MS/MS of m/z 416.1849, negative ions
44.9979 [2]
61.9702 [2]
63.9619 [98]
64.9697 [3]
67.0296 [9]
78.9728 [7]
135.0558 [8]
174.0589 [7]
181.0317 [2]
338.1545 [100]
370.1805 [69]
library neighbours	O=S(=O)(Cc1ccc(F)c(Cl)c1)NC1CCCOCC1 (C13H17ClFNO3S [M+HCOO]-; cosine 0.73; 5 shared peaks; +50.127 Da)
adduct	[M+HCOO]-
neutral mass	371.1879
candidate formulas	C11H30N7O3PS (-0.4 ppm), C23H24F3N (+1.7 ppm), C17H29N3O4S (-3.2 ppm), C15H28F3N3O2S (+3.4 ppm), C25H25NO2 (-4.9 ppm); 30 CHNOPSFCl formulas within 5 ppm
formula	C17H29N3O4S
neutral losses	CH2O2 (formic acid from the adduct) to 370.1805
smiles	COC1(CS(=O)(=O)NC2CC(Cn3cccn3)CC2O)CCCCC1
name	rac-N-[(1R,2R)-2-hydroxy-4-[(1H-pyrazol-1-yl)methyl]cyclopentyl]-1-(1-methoxycyclohexyl)methanesulfonamide
instrument	Orbitrap ID-X
collision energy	merged NCE 15/20/60
